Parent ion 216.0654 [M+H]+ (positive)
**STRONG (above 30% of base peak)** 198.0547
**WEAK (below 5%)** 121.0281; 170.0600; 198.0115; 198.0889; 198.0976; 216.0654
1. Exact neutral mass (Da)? 215.0582
2. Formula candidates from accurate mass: C10H11F2NS (+0.4 ppm), C12H9NO3 (-0.6 ppm), C7H10ClN5O (+3.4 ppm), C6H10N5O2P (+4.2 ppm), C5H15ClN3O2P (-4.3 ppm); 6 CHNOPSFCl formulas within 5 ppm
3. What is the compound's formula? C12H9NO3
4. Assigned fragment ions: 198.0547 C12H8NO2+
5. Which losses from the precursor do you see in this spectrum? H2O (water) to 198.0547
6. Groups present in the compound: carboxylic acid, benzene ring, pyridine
7. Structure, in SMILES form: n1ccccc1Oc1ccccc1C(=O)O
8. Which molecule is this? 2-(pyridin-2-yloxy)benzoic acid
9. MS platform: Orbitrap ID-X
10. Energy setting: NCE 20%
